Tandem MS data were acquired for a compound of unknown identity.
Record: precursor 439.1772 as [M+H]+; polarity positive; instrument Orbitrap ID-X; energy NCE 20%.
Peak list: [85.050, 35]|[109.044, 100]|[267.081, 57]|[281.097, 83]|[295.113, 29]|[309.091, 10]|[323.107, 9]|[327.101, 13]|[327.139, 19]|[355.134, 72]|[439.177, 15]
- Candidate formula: C23H23FN4O4
- Proposed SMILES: CCOc1cc(C2C(C(=O)OC)=C(C)Nc3ncnn32)ccc1OCc1ccccc1F
